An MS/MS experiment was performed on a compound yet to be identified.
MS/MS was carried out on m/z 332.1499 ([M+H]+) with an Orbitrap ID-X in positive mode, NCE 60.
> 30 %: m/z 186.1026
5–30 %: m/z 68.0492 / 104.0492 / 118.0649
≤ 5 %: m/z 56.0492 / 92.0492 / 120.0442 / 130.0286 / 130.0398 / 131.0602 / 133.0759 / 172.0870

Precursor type [M+H]+; M(neutral) = 332.1499 - 1.0073 = 331.1426 Da.
Tolerance 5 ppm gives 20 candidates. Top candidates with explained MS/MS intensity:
C9H23FN5O5P +1.6 ppm, 79%
C14H17F4N5 +1.9 ppm, 96%
C19H17N5O -2.1 ppm, 100%
C11H19ClFN9 -2.9 ppm, 35%
Second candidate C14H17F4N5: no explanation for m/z 130.0286. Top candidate C19H17N5O: C8H4NO+.
Fragment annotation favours C19H17N5O, with a -2.1 ppm error and RDBE of 14.
Sub-formulas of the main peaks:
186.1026 C11H12N3+, loss of C8H6N2O
130.0286 C8H4NO+, loss of C11H14N4
118.0649 C8H8N+, loss of C11H10N4O
104.0492 C7H6N+, loss of C12H12N4O
This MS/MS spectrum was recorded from Cn1c(CCNC(=O)c2cccc(C#N)c2)nnc1-c1ccccc1, which has the formula C19H17N5O.
Other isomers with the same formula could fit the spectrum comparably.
